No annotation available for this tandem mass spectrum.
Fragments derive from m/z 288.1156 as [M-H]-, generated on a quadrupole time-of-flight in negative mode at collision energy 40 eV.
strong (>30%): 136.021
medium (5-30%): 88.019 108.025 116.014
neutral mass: 289.1227
formula: C15H16FN3O2
smiles: NC1CC(C(=O)NCc2noc3ccc(F)cc23)C2CC12
